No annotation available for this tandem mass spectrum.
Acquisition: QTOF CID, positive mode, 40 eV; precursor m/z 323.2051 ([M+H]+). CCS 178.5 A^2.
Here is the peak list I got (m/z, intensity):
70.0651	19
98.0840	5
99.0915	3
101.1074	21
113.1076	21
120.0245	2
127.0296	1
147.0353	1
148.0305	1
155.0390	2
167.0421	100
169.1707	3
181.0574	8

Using [M+H]+, the arithmetic 323.2051 - 1.0073 gives 322.1978 Da for M.
formula_candidates=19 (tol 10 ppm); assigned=C17H24F2N4; error=+2.9 ppm; rdbe=7
With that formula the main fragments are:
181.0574 C9H7F2N2+, loss of C8H18N2
167.0421 C8H5F2N2+, loss of C9H20N2
113.1076 C6H13N2+, loss of C11H12F2N2
101.1074 C5H13N2+, loss of C12H12F2N2
70.0651 C4H8N+, loss of C13H17F2N3
Substructures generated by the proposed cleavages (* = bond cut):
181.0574 *C(*)CNc1c(F)cc(C#N)cc1F
167.0421 *CNc1c(F)cc(C#N)cc1F
113.1076 *C(*)N1CCN(C)CC1
101.1074 *N1CCN(C)CC1
These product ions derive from CC(C)C(CNc1c(F)cc(C#N)cc1F)N1CCN(C)CC1, molecular formula C17H24F2N4.
